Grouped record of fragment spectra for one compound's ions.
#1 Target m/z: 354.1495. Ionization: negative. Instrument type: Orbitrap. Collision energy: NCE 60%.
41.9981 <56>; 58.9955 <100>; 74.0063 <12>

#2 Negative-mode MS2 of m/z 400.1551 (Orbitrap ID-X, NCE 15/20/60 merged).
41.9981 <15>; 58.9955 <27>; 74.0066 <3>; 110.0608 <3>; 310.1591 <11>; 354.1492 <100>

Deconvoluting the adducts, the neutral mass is 355.1568 from 354.1495 as [M-H]-; 355.1569 from 400.1551 as [M+HCOO]-.
Formula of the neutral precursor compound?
C16H25N3O4S
Annotated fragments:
from the [M+HCOO]- precursor, 354.1492 C16H24N3O4S-, 310.1591 C15H24N3O2S-, 110.0608 C6H8NO-, 58.9955 C2H3S-, 41.9981 CNO-
What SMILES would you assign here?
O=C(NC1CSC(C(=O)O)C1)C1CCN(C(=O)N2CCCC2)CC1
